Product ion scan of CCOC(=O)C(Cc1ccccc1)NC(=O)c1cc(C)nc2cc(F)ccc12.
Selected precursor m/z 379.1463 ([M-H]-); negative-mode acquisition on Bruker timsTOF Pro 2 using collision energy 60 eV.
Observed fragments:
116.051 [5] (C8H6N-); 159.048 [14]; 160.057 [100] (C10H7FN-); 178.049 [8]; 179.059 [20]; 183.038 [3] (C11H4FN2-); 198.056 [23]; 199.068 [12] (C12H8FN2-); 215.063 [14] (C12H8FN2O-)
CCS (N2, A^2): 208.7
